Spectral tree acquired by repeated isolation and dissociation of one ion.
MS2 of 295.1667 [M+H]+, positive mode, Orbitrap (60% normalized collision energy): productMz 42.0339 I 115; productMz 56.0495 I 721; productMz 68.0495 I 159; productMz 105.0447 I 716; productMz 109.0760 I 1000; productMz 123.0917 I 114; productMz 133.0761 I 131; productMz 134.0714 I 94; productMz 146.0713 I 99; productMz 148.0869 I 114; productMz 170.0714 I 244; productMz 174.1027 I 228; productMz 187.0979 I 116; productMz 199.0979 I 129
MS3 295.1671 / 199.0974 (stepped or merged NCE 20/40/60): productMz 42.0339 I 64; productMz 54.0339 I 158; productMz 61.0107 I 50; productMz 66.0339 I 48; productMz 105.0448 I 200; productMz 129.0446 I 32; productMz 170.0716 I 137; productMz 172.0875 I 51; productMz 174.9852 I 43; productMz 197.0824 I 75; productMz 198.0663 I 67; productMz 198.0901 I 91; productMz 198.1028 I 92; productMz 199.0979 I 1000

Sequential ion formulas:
C16H19N6+, minus C5H8N2 gives C11H11N4+
Which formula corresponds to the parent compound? C16H18N6. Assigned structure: c1(Nc2cc(C)nc(-c3cccnc3)n2)c(C)nn(C)c1C.
